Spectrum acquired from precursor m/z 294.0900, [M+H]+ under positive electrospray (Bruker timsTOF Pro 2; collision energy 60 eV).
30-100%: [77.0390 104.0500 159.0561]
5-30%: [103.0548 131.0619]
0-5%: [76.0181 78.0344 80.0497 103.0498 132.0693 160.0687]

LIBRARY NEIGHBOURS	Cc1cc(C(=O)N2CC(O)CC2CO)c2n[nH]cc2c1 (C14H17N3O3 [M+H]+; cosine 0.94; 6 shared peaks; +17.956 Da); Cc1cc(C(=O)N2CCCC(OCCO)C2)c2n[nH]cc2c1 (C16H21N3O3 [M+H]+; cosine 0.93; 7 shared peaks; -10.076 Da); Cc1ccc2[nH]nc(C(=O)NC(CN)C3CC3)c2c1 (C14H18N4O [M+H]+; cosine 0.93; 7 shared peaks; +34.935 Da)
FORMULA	C13H15N3O3S
FRAGMENTS	159.0561 C9H7N2O+, 131.0619 C8H7N2+, 77.0390 C6H5+
GROUPS	amide; sulfone; benzene ring; pyrazole
SMILES	Cc1ccc2[nH]nc(C(=O)N3CCS(=O)(=O)CC3)c2c1
